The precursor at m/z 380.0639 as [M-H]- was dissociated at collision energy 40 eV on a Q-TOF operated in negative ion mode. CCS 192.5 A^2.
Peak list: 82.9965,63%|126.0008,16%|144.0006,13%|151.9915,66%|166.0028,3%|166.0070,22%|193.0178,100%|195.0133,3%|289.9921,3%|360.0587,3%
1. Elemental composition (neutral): C17H17ClFN3O2S
2. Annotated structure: O=C(CN1CCN(C(=O)c2cccs2)CC1)Nc1cc(Cl)ccc1F
